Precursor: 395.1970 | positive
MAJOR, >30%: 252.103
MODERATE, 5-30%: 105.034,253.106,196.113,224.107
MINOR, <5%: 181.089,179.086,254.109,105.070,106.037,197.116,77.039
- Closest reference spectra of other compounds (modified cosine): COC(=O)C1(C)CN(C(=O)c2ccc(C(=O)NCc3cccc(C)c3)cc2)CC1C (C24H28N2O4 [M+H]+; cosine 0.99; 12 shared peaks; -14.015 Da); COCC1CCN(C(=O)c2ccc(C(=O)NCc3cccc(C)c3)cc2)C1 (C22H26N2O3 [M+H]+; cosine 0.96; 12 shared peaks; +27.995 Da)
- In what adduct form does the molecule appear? [M+H]+
- Molecular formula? C23H26N2O4
- Structurally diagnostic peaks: 105.034 = benzoyl
- Structure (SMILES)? COC(=O)C1CCCN(C(=O)c2ccc(C(=O)NCc3cccc(C)c3)cc2)C1
- Record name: methyl (3S)-1-(4-{[(3-methylphenyl)methyl]carbamoyl}benzoyl)piperidine-3-carboxylate
- MS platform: Bruker timsTOF Pro 2
- Energy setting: 40 eV
- Collision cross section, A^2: 210.4
